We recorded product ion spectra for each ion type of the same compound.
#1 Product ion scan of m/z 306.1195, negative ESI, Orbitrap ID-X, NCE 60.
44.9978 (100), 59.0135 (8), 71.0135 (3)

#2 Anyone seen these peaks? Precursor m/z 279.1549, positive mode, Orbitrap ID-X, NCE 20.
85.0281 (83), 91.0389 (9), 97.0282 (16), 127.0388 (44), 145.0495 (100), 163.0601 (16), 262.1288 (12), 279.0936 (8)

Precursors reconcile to 261.1213 from 306.1195 as [M+HCOO]-, 261.1211 from 279.1549 as [M+NH4]+.
{"formula": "C11H19NO6", "fragments": "from the [M+HCOO]- precursor, 59.0135 C2H3O2-, 44.9978 CHO2-", "class": "Organic oxygen compounds > Organooxygen compounds > Carbohydrates and carbohydrate conjugates", "smiles": "C(#N)C(C)C(C)OC1OC(CO)C(O)C(O)C1O"}
